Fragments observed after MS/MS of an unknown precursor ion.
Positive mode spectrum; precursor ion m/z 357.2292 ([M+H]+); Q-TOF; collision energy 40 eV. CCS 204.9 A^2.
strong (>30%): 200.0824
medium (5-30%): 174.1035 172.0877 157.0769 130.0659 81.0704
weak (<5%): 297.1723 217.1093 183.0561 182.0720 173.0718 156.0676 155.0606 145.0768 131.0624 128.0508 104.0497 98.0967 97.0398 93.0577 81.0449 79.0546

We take [M+H]+, so the intact neutral weighs 357.2292 - 1.0073 = 356.2219 Da.
10 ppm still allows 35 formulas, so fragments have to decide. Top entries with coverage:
C20H28N4O2 +2.0 ppm, 97%
C10H26F2N10O2 +3.1 ppm, 70%
C13H33FN6S2 +7.6 ppm, 62%
C18H27F3N4 +8.8 ppm, 74%
m/z 183.0561 cannot arise from C18H27F3N4, but from C20H28N4O2 it is readily C11H7N2O+.
C20H28N4O2 (+2.0 ppm, RDBE 9) gives the best fit to the product ions.
Diagnostic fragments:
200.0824 C11H10N3O+, loss of C9H19NO
174.1035 C10H12N3+, loss of C10H17NO2
172.0877 C10H10N3+, loss of C10H19NO2
157.0769 C10H9N2+, loss of C10H20N2O2
130.0659 C9H8N+, loss of C11H21N3O2
These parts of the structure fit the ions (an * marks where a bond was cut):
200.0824 *C(=O)Nc1cn(-c2ccccc2)nc1C
174.1035 *Nc1cn(-c2ccccc2)nc1C
172.0877 *Nc1cn(-c2ccccc2)nc1C
157.0769 *c1cn(-c2ccccc2)nc1C
Compound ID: 3-(3-methyl-1-phenyl-1H-pyrazol-4-yl)-1-[4-(propan-2-yloxy)cyclohexyl]urea; molecular formula C20H28N4O2; SMILES Cc1nn(-c2ccccc2)cc1NC(=O)NC1CCC(OC(C)C)CC1
